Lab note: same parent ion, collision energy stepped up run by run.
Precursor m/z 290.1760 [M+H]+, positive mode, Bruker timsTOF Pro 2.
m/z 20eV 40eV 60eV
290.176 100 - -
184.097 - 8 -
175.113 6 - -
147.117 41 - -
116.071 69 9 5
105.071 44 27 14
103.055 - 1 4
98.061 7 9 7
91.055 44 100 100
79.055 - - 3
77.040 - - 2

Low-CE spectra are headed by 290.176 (C17H24NO3+); high-CE spectra are headed by 91.055 (C7H7+).
What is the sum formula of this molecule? C17H23NO3
Tentative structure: c1ccccc1CC(C(=O)N1CCC(C(=O)O)C1)C(C)C
